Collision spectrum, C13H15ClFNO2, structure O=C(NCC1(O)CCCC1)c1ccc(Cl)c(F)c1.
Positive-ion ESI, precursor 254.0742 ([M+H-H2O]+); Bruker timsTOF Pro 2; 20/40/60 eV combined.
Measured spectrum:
minor [0-5%]: [79.055]
moderate [5-30%]: [108.985; 174.013 [C7H6ClFNO+]; 81.071 [C6H9+]; 186.012 [C8H6ClFNO+]]
major [30-100%]: [156.987 [C7H3ClFO+]; 128.991 [C6H3ClF+]; 254.075 [C13H14ClFNO+]]
CCS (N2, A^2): 155.8
